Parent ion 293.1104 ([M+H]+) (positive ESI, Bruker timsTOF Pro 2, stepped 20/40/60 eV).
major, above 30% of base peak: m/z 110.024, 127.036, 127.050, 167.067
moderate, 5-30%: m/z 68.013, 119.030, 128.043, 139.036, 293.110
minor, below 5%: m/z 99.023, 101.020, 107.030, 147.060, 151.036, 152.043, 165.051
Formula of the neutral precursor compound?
C15H14F2N2O2
Best-matching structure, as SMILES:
Cc1ocnc1C(=O)NCC1(c2ccc(F)cc2F)CC1
